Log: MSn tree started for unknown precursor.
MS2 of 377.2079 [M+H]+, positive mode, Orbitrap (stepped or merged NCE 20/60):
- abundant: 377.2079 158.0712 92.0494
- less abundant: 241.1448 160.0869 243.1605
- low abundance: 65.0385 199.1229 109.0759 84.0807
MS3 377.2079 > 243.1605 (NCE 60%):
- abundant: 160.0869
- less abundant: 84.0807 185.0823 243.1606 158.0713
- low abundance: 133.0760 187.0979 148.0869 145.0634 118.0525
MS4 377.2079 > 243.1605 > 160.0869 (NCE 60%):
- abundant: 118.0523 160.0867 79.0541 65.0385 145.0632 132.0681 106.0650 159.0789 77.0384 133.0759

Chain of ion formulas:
C21H25N6O+ -(C7H6N2O)-> C14H19N4+ -(C5H9N)-> C9H10N3+
Q: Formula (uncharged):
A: C21H24N6O
Q: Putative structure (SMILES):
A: Cc1cc(C)c2c(N3CCCCC3)nc(C(=O)NCc3cccnc3)nc2n1
Q: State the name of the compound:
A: 5,7-DIMETHYL-4-(PIPERIDIN-1-YL)-N-[(PYRIDIN-3-YL)METHYL]PYRIDO[2,3-D]PYRIMIDINE-2-CARBOXAMIDE
